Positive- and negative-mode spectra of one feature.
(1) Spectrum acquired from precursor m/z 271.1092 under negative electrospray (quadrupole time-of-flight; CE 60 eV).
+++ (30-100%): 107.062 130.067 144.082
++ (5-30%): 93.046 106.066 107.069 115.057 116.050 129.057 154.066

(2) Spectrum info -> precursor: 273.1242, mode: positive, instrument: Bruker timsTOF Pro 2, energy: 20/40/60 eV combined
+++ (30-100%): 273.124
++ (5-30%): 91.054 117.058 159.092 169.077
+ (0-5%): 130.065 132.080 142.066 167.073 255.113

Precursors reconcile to 272.1165 from 271.1092 as [M-H]-, 272.1169 from 273.1242 as [M+H]+.
Predicted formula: C15H16N2O3. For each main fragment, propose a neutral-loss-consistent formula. from the [M-H]- precursor, 107.062 C6H7N2-; 93.046 C5H5N2-. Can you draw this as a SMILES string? Cc1ccccc1-n1nccc1C1OCCC1C(=O)O. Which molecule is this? (2S,3S)-2-[1-(2-methylphenyl)-1H-pyrazol-5-yl]oxolane-3-carboxylic acid.
